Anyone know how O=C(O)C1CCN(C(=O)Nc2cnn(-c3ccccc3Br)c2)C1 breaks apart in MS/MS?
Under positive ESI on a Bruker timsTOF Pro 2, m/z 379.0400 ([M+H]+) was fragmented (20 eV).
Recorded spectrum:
    98.061 (0.05)
    116.071 (0.21)
    142.051 (0.08)
    237.998 (0.05)
    263.977 (0.97)
    379.041 (1.00)
Ion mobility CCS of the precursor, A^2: 184.4
